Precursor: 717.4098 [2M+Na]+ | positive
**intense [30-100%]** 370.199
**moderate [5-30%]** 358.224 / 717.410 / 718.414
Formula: C20H29NO4
Precursor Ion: C40H58N2NaO8+
Fragments: 370.199 C20H29NNaO4+
Rdbe: 7
Instrument: Bruker timsTOF Pro 2
Collision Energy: 20 eV
Ccs: 276.2
